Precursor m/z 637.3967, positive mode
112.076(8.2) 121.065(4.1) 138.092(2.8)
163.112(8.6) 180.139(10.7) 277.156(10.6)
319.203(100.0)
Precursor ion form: [2M+H]+
Proposed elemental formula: C18H26N2O3
Sum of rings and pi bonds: 7
Structure, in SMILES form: C(=O)(NCCc1cccc(OCCC)c1)C1CC(C)CC(=O)N1
Instrument: Bruker timsTOF Pro 2
CE: 20/40/60 eV combined
Collision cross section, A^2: 251.2
